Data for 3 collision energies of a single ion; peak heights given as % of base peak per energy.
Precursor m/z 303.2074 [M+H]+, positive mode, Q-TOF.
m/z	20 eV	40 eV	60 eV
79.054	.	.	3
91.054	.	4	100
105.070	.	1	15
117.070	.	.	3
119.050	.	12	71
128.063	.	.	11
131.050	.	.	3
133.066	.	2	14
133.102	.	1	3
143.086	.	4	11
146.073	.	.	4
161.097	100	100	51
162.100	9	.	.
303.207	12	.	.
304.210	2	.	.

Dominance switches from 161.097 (C11H13O+) to 91.054 (C7H7+) across the collision energy range.
Question: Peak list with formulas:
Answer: 161.097 C11H13O+, 143.086 C11H11+, 133.066 C9H9O+, 128.063 C10H8+, 119.050 C8H7O+, 105.070 C8H9+, 91.054 C7H7+
Question: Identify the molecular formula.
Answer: C18H26N2O2
Question: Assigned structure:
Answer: CNC(=O)C1CCN(Cc2ccc3c(c2)CC(C)(C)O3)CC1
